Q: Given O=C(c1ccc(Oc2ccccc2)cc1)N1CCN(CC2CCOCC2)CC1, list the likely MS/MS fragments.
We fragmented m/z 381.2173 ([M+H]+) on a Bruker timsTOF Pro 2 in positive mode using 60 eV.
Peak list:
DOMINANT (above 30% of base peak) | 197.061 [C13H9O2+]	141.071 [C11H9+]	115.055
INTERMEDIATE (5-30%) | 169.065 [C12H9O+]
MINOR (below 5%) | 168.058 [C12H8O+]	121.029 [C7H5O2+]
CCS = 205.4
